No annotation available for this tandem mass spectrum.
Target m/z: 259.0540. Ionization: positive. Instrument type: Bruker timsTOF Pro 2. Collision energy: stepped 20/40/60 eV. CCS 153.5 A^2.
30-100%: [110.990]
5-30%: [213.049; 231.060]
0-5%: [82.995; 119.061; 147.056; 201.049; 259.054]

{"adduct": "[M+H]+", "neutral_losses": "CO (carbon monoxide) to 231.060", "formula": "C13H10N2O2S", "groups": "amide, lactam, benzene ring, thiophene", "smiles": "O=C1CN(C(=O)c2cccs2)c2ccccc2N1", "name": "4-(thiophene-2-carbonyl)-1,2,3,4-tetrahydroquinoxalin-2-one"}
